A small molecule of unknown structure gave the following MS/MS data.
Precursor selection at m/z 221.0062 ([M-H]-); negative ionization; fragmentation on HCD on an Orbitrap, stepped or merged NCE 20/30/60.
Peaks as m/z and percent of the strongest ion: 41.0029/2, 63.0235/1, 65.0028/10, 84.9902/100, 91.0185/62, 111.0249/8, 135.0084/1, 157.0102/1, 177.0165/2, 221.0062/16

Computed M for [M-H]-: 221.0062 + 1.0073 = 222.0135
Within 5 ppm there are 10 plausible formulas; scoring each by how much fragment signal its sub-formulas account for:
C4H10ClF2N2O2P -0.8 ppm, 60%
C6H10N2O3S2 +0.9 ppm, 41%
C8H5F3O4 -2.3 ppm, 100%
C11H4F2O3 +2.8 ppm, 42%
The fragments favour C8H5F3O4 (-2.3 ppm; RDBE 5).
Fragment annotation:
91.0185 C6H3O-, loss of C2HF3O3
84.9902 CF3O-, loss of C7H4O3
Fragmentation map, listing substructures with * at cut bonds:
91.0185 *c1cccc(O)c1*
84.9902 *OC(F)(F)F
Matched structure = 3-hydroxy-2-(trifluoromethoxy)benzoic acid, C8H5F3O4, O(c1c(O)cccc1C(=O)O)C(F)(F)F
